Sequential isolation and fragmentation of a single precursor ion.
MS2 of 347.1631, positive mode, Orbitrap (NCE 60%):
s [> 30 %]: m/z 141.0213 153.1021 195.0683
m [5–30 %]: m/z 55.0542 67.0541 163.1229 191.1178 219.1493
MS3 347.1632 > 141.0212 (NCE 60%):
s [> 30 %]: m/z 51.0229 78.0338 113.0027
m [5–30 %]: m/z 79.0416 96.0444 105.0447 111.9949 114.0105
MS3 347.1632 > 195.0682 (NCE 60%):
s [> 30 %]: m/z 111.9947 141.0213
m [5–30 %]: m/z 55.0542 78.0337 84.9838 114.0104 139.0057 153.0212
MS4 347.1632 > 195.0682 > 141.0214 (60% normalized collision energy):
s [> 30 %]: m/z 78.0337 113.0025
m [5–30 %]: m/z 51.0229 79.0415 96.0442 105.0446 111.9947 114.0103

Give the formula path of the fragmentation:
C18H24ClN4O+ -(C12H18N2O)-> C6H6ClN2+
C18H24ClN4O+ -(C8H12N2O)-> C10H12ClN2+ -(C4H6)-> C6H6ClN2+
ADDUCT: [M+H]+
FORMULA: C18H23ClN4O
SMILES: C(C)(C)(C)c1ccc(=O)n(C2CCN(c3ccncc3Cl)CC2)n1
